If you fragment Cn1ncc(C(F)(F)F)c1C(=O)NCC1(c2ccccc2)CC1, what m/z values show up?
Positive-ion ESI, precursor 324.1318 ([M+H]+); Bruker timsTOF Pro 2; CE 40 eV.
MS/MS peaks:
Intense: 177.0278 [C6H4F3N2O+]; 151.0485 [C5H6F3N2+]; 131.0423; 91.0547 [C7H7+] | Moderate: 194.0544 [C6H7F3N3O+]; 154.0420 [C6H5FN3O+]; 149.0329 [C5H4F3N2+]; 134.0357 [C6H4N3O+]; 131.0865; 129.0709; 116.0628; 103.0549 | Faint: 159.0370 [C6H5F2N2O+]; 104.0315
